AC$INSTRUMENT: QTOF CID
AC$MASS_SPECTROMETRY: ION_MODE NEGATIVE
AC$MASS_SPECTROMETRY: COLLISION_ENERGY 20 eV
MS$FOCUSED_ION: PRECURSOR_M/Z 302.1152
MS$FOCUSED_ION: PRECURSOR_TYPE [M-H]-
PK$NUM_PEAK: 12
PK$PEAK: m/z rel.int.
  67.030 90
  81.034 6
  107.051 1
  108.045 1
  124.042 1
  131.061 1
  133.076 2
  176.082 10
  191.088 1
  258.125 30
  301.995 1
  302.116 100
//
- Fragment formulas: 258.125 C14H16N3O2-; 176.082 C9H10N3O-; 81.034 C5H5O-; 67.030 C3H3N2-
- Elemental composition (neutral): C15H17N3O4
- Please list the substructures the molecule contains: carboxylic acid; amide; piperidine; furan; pyrazole
- Report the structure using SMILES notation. Cc1ccoc1C(=O)N1CCCC(n2cc(C(=O)O)cn2)C1
